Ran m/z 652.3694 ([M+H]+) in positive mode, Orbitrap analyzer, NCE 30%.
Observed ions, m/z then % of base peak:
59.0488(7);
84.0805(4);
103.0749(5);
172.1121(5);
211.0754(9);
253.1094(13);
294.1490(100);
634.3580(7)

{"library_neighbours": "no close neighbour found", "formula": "C34H53NO11", "diagnostic_ions": "84.0805 = tetrahydropyridinium (piperidine type)", "class": "Benzenoids / Phenanthrenes and derivatives", "smiles": "C=CCN1CCC23c4c5ccc(O)c4OC2C(OCCOCCOCCOCCOCCOCCOCCOC)CCC3(O)C1C5", "name": "Naloxegol"}
